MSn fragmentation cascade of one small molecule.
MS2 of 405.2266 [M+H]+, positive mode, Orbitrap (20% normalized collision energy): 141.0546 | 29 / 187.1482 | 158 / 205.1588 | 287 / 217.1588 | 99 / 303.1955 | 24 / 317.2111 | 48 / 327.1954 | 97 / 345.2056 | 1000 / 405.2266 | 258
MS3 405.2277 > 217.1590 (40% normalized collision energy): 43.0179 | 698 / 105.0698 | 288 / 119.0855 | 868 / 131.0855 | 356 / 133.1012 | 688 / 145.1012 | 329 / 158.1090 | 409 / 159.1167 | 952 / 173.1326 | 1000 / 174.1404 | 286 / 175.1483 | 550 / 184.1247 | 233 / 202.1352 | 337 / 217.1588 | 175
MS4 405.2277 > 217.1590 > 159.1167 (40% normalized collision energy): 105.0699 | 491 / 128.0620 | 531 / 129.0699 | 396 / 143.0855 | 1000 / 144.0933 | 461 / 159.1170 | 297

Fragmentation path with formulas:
C23H33O6+ -(C8H12O5)-> C15H21O+ -(C3H6O)-> C12H15+
Q: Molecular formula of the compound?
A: C23H32O6
Q: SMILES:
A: CC(=O)OC1CC(=O)C2(C)C3CC4=C(OC(C)CC4=O)OC3(C)CCC2C1(C)C
